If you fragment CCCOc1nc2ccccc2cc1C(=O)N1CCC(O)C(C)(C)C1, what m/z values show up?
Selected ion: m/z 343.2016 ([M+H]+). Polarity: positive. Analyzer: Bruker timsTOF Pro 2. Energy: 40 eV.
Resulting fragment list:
112.112 (3) [C7H14N+]
116.050 (7) [C8H6N+]
128.050 (4) [C9H6N+]
172.040 (100) [C10H6NO2+]
174.055 (18) [C10H8NO2+]
186.092 (2) [C12H12NO+]
214.087 (17) [C13H12NO2+]
CCS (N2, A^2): 186.0
